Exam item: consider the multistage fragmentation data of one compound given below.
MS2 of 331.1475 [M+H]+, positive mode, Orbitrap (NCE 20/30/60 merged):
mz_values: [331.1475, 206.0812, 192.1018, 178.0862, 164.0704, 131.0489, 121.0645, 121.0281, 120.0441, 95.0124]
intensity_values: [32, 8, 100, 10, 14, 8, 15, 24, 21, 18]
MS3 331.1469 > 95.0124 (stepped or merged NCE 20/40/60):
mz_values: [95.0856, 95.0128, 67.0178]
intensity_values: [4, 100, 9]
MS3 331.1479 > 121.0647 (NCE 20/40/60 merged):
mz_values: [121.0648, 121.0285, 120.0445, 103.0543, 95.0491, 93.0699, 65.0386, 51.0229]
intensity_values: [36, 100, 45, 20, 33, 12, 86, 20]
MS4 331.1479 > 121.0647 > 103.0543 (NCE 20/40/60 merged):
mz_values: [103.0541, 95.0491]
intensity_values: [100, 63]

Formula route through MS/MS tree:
C18H23N2O2S+ -(C10H14N2OS)-> C8H9O+ -(H2O)-> C8H7+
formula: C18H22N2O2S
smiles: s1ccc2c1CCN(CCNC(=O)c1ccccc1OCC)C2
